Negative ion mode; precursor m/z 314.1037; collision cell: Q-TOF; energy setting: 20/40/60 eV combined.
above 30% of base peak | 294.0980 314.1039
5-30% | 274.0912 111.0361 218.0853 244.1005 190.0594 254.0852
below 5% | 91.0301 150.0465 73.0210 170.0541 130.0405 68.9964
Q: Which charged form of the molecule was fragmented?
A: [M-H]-
Q: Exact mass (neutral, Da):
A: 315.1107
Q: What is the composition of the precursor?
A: C13H12F4N5-
Q: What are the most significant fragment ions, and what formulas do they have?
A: 294.0980 C13H11F3N5-; 274.0912 C13H10F2N5-; 254.0852 C13H9FN5-; 244.1005 C12H11FN5-; 218.0853 C10H9FN5-; 190.0594 C7H7F3N3-; 111.0361 C5H4FN2-; 91.0301 C5H3N2-
Q: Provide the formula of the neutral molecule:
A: C13H13F4N5
Q: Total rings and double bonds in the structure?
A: 8
Q: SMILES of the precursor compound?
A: Fc1cccc(NCc2nnc3n2CC(C(F)(F)F)CC3)n1
